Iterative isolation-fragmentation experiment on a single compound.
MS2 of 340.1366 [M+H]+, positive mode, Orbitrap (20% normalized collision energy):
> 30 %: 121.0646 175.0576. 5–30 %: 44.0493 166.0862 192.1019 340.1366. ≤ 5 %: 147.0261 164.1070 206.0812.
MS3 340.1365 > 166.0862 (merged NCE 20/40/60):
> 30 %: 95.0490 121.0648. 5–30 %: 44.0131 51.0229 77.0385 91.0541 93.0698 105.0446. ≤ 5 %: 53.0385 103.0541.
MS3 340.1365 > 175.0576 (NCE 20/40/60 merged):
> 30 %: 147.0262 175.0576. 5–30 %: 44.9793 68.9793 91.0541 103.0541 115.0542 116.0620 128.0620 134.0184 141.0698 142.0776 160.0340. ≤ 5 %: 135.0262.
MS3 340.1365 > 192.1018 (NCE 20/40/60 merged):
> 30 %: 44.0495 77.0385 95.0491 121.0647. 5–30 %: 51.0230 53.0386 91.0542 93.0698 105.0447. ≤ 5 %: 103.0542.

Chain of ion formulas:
C20H22NO2S+ -(C11H10S)-> C9H12NO2+
C20H22NO2S+ -(C9H11NO2)-> C11H11S+
C20H22NO2S+ -(C9H8S)-> C11H14NO2+
Formula: C20H21NO2S
Smiles: CC(Cc1csc2ccccc12)NC(=O)C(C)Oc1ccccc1
